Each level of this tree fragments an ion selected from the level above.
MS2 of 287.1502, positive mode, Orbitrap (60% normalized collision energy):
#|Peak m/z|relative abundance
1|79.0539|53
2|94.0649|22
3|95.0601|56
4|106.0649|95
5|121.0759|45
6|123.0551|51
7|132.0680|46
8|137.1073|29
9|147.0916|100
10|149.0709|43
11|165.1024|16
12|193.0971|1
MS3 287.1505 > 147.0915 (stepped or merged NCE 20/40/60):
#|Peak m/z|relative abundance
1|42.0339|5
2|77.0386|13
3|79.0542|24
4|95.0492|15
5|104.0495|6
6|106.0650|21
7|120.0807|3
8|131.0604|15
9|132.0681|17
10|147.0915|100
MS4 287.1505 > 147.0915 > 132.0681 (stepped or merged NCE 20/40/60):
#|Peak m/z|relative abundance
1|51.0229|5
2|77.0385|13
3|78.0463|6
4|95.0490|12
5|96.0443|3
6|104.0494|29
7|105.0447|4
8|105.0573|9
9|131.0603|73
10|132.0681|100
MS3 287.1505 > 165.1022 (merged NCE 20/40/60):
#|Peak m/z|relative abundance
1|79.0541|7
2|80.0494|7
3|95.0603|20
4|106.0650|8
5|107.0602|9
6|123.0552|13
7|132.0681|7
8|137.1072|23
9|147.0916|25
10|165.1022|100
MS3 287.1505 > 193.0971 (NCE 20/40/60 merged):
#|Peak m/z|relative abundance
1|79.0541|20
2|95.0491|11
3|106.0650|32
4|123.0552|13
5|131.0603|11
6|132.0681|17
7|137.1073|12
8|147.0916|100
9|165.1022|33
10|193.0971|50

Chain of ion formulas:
C15H19N4O2+ -(C6H8N2O2)-> C9H11N2+ -(CH3)-> C8H8N2+
C15H19N4O2+ -(C6H6N2O)-> C9H13N2O+
C15H19N4O2+ -(C5H6N2)-> C10H13N2O2+
Adduct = [M+H]+
Formula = C15H18N4O2
Smiles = c1(C2CCOCC2)nn(C)cc1C(=O)Nc1ccncc1
